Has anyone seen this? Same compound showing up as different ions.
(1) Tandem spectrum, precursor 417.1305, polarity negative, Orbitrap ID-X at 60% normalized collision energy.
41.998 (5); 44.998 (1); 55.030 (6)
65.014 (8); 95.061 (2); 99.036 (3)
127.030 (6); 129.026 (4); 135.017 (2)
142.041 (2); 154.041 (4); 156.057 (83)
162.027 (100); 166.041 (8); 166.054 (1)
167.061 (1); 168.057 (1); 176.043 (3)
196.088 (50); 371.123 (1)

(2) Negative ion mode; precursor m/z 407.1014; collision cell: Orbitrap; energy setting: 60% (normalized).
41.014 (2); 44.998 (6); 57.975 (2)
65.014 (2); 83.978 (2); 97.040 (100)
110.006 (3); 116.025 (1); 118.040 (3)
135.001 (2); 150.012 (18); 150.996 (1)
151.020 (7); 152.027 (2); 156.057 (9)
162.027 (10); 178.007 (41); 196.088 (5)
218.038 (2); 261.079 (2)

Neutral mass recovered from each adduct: 372.1323 from 417.1305 as [M+HCOO]-, 372.1320 from 407.1014 as [M+Cl]-.
- Deduce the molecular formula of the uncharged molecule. C15H16F4N6O
- MS2 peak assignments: from the [M+Cl]- precursor, 156.057 C9H6N3-
- What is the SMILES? Cc1nc(N(C)CC2CN(c3cc(C(F)(F)F)ncn3)C2)[nH]c(=O)c1F
